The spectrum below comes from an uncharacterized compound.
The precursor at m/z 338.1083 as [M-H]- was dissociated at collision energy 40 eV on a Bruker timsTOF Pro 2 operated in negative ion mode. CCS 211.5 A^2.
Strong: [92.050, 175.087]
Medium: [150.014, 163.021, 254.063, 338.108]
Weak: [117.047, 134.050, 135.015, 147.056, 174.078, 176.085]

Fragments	175.087 C10H11N2O-, 150.014 C6H4N3S-, 147.056 C8H7N2O-, 117.047 C7H5N2-, 92.050 C6H6N-
Formula	C17H17N5OS
Rdbe	12
Smiles	O=C(NC1CC1)c1ccc(NCc2nc(-c3cccs3)n[nH]2)cc1
